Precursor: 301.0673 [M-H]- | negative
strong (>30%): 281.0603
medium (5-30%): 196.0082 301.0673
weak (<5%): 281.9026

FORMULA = C12H15FN2O4S
PRECURSOR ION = C12H14FN2O4S-
FRAGMENTS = 281.0603 C12H13N2O4S-
SMILES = c1(F)ccc(S(=O)(=O)NC2CCOC2)cc1NC(C)=O
INSTRUMENT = Bruker timsTOF Pro 2
COLLISION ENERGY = 20 eV
CCS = 181.1
